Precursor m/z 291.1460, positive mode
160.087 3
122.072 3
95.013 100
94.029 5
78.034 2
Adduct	[M+H]+
Formula	C14H18N4O3
Precursor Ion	C14H19N4O3+
Fragments	95.013 C5H3O2+, 94.029 C5H4NO+
Rdbe	8
Smiles	CC(C)c1n[nH]c(C2CN(C(=O)c3ccco3)CCO2)n1
Instrument	Bruker timsTOF Pro 2
Collision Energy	60 eV
Ccs	164.4
